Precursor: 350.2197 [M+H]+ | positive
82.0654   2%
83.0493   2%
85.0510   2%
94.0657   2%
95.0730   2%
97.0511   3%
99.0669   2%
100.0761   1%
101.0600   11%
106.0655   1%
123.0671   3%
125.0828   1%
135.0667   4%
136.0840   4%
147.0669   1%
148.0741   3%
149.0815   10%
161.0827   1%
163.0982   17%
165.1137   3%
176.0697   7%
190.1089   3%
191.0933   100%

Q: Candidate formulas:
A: C15H32N3O4P (-1.8 ppm), C17H27N5O3 (+3.0 ppm), C15H24FN9 (-4.1 ppm), C14H31N5O3S (-6.7 ppm), C17H30ClF2N3 (+8.0 ppm); 19 CHNOPSFCl formulas within 10 ppm
Q: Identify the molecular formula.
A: C17H27N5O3
Q: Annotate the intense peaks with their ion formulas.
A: 191.0933 C9H11N4O+; 163.0982 C8H11N4+; 101.0600 C5H9O2+
Q: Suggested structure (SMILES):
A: CC1=C(C(=O)NC(C)CCC(=O)OC(C)C)C(C)n2ncnc2N1C
Q: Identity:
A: propan-2-yl 4-({4,5,7-trimethyl-4H,7H-[1,2,4]triazolo[1,5-a]pyrimidin-6-yl}formamido)pentanoate
Q: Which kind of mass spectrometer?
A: Bruker timsTOF Pro 2
Q: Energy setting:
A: 40 eV
Q: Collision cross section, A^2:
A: 188.3
